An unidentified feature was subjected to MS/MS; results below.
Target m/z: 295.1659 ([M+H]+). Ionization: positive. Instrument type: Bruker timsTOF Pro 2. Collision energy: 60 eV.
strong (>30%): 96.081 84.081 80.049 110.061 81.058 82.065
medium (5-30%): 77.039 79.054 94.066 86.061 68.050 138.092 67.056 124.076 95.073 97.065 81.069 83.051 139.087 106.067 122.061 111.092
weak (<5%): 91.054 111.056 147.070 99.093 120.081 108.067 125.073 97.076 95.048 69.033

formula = C15H22N2O4
smiles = n1oc(C)c(CC(C)C(=O)NC(C)(C(=O)O)C2CC2)c1C
